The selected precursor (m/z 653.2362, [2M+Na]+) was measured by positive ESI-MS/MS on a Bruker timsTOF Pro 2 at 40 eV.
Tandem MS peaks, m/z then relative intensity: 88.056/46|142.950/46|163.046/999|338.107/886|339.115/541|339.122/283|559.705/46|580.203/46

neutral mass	315.1219
formula	C16H17N3O4
